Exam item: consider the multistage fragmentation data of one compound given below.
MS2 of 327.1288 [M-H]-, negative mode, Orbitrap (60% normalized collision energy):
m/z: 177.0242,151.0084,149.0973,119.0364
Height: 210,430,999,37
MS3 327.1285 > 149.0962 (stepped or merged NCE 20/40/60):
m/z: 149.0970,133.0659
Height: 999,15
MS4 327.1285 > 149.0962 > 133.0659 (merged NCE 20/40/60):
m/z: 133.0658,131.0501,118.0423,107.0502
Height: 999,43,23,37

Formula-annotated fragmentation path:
C17H19N4OS- -(C7H6N4S)-> C10H13O- -(CH4)-> C9H9O-
1. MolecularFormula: C17H20N4OS
2. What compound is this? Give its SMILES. Cc1ccc(C(C)C)c(OCCSc2ncnc3nc[nH]c23)c1
